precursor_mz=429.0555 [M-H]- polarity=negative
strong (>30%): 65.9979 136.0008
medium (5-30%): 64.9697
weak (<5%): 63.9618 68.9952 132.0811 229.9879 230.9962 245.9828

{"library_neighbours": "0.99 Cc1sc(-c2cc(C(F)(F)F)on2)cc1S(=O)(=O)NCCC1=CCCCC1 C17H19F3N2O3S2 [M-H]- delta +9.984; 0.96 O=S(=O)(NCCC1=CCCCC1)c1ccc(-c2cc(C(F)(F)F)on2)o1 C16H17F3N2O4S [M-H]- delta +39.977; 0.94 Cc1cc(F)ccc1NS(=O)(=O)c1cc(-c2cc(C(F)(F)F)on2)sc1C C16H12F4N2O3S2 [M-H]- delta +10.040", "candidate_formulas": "C18H17F3N2O3S2 (-1.1 ppm), C14H18Cl2F2N4O5 (+1.3 ppm), C12H14ClF3N6O6 (+2.9 ppm); 166 CHNOPSFCl formulas within 5 ppm", "formula": "C18H17F3N2O3S2", "fragments": "65.9979 C3NO-, 64.9697 HO2S-", "groups": "sulfonamide, benzene ring, thiophene, trifluoromethyl", "smiles": "S(=O)(=O)(NCC(C)c1ccccc1)c1cc(-c2cc(C(F)(F)F)on2)sc1C", "name": "2-methyl-N-(2-phenylpropyl)-5-[5-(trifluoromethyl)-1,2-oxazol-3-yl]thiophene-3-sulfonamide", "instrument": "Orbitrap ID-X", "collision_energy": "60% (normalized)"}
